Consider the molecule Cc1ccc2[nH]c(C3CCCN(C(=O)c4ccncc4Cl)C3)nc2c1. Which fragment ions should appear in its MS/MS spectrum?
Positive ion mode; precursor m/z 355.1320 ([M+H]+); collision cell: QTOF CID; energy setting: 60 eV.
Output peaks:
111.995: 1.00 <C5H3ClN+>; 183.092: 0.81 <C12H11N2+>; 139.990: 0.80 <C6H3ClNO+>; 184.099: 0.62 <C12H12N2+>; 185.107: 0.42 <C12H13N2+>; 199.123: 0.36 <C13H15N2+>; 84.984: 0.34; 170.084: 0.33 <C11H10N2+>
Ion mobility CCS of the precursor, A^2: 181.3
